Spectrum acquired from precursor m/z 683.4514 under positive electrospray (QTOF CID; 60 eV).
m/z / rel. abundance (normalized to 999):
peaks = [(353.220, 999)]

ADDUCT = [2M+Na]+
NEUTRAL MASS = 330.2307
FORMULA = C20H30N2O2
